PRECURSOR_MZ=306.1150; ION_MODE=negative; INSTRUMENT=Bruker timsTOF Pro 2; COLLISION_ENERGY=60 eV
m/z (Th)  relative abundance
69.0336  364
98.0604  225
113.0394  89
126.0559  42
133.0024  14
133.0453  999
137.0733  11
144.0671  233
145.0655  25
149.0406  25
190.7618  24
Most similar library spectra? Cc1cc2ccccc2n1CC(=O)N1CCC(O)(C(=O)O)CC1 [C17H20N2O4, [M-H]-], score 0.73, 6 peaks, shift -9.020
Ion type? [M-H]-
Formulas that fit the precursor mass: C16H18FNO4 (+0.9 ppm), C9H15F2N7O3 (+6.0 ppm), C11H21N3O5S (+6.8 ppm); 35 CHNOPSFCl formulas within 10 ppm
Chemical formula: C16H18FNO4
Interpreted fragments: 144.0671 C6H10NO3-, 133.0453 C9H6F-, 126.0559 C6H8NO2-, 113.0394 C9H5-, 98.0604 C5H8NO-, 69.0336 C4H5O-
Which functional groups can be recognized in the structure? carboxylic acid, amide, alcohol, benzene ring, piperidine, aryl fluoride
Identity: 1-(5-fluoro-2,3-dihydro-1H-indene-1-carbonyl)-4-hydroxypiperidine-4-carboxylic acid
Structure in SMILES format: O=C(C1CCc2cc(F)ccc21)N1CCC(O)(C(=O)O)CC1
